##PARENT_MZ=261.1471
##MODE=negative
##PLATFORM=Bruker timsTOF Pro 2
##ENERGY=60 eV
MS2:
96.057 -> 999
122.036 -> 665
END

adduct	[M-H]-
candidate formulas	C12H18N6O (+0.6 ppm), C7H18F4N6 (+5.6 ppm), C14H27ClS (+8.3 ppm); 12 CHNOPSFCl formulas within 10 ppm
formula	C12H18N6O
rdbe	7
groups	urea; pyrazole
smiles	Cc1cc(NC(=O)Nc2cnn(C(C)(C)C)c2)[nH]n1
